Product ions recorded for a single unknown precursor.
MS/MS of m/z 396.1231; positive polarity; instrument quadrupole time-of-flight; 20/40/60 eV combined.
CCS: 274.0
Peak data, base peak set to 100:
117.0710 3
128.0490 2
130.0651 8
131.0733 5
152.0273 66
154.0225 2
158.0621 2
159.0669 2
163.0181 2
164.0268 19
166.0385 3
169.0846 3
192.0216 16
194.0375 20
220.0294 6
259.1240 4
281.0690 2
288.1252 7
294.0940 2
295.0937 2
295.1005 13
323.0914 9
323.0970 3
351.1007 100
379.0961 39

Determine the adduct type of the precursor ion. [M+H]+
Molecular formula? C20H18ClN5O2
Molecular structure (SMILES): Cc1c(C(=O)N2Cc3ccccc3CC2C(N)=O)nnn1-c1ccccc1Cl
